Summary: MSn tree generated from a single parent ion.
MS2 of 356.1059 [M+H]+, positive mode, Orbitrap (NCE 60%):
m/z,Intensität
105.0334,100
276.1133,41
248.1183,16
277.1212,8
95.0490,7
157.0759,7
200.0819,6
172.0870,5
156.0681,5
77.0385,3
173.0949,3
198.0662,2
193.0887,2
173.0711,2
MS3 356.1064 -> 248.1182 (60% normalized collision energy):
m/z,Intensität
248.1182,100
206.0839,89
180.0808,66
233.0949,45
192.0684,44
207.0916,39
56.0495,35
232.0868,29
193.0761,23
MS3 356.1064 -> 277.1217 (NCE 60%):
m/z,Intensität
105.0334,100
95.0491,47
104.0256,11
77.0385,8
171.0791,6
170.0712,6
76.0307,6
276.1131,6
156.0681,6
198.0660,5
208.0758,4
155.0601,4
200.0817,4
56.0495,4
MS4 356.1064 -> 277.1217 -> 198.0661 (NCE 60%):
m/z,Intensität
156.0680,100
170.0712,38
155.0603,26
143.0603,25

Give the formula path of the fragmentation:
C18H18N3O3S+ -(C2H4O3S)-> C16H14N3+
C18H18N3O3S+ -(CH3O2S)-> C17H15N3O+ -(C6H7)-> C11H8N3O+
FORMULA	C18H17N3O3S
SMILES	Cn1ccnc1-c1cccc(NC(=O)c2ccc(S(C)(=O)=O)cc2)c1
